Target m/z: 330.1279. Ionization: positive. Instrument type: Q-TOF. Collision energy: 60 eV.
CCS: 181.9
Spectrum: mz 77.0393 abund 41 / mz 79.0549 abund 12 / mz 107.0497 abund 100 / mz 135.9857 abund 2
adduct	[M+H]+
candidate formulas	C17H19N3O2S (+2.5 ppm), C14H17F2N3O4 (+5.8 ppm), C9H17F6N3O3 (+9.8 ppm); 56 CHNOPSFCl formulas within 10 ppm
formula	C17H19N3O2S
smiles	CN(C)CCN(Cc1cccc(O)c1)C(=O)c1cc(C#N)cs1
